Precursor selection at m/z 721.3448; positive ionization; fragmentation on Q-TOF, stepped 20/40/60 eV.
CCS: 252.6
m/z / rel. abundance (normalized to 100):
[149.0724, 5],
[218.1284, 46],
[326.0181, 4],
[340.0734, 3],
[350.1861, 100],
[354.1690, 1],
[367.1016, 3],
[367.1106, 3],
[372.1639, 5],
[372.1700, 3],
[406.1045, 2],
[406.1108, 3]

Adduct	[2M+Na]+
Formula	C21H23N3O2
Smiles	Cc1ccc(CC(=O)Nc2c(C)cccc2-c2nc(C(C)C)no2)cc1
